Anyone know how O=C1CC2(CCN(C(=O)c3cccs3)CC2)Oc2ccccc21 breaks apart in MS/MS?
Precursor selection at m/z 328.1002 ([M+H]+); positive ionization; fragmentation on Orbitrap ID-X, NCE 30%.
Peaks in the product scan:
110.9896,100 <C5H3OS+>
121.0282,30 <C7H5O2+>
140.0163,3 <C6H6NOS+>
163.0389,2
173.0960,3 <C12H13O+>
201.0910,23 <C13H13O2+>
208.0791,8 <C11H14NOS+>
310.0901,3 <C18H16NO2S+>
328.1004,8 <C18H18NO3S+>
